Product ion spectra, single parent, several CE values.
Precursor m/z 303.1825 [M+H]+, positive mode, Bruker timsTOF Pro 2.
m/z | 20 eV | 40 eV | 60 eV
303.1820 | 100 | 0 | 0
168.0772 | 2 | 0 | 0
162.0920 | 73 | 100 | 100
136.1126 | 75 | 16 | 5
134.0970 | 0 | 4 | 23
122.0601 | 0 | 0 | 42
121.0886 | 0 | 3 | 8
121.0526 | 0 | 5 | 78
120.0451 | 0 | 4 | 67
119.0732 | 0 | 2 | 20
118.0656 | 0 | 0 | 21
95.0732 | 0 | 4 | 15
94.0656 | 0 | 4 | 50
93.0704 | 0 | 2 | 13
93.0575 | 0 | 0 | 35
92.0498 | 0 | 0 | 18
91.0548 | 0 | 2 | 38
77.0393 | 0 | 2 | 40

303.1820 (C16H23N4O2+) is most intense at low collision energy but is overtaken by 162.0920 (C10H12NO+) at high collision energy.
- What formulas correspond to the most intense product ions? 162.0920 C10H12NO+, 136.1126 C9H14N+, 134.0970 C9H12N+, 122.0601 C7H8NO+, 120.0451 C7H6NO+, 119.0732 C8H9N+, 118.0656 C8H8N+, 95.0732 C6H9N+
- What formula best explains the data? C16H22N4O2
- Molecular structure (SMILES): COCCn1cc(NC(=O)c2cc(C)n(C3CC3)c2C)cn1
